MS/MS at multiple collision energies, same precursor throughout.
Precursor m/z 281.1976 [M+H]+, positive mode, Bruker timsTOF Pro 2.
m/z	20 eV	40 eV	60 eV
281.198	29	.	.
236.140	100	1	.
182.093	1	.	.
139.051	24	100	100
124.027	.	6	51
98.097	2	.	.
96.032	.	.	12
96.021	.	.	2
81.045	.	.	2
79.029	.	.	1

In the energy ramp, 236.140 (C12H18N3O2+) starts as the base peak and 139.051 (C6H7N2O2+) ends as it.
Q: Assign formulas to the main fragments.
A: 236.140 C12H18N3O2+; 139.051 C6H7N2O2+; 124.027 C5H4N2O2+; 96.032 C4H4N2O+
Q: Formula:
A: C14H24N4O2
Q: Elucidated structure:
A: COc1cc(C(=O)N2CCCC(N(C)C)CC2)nn1C
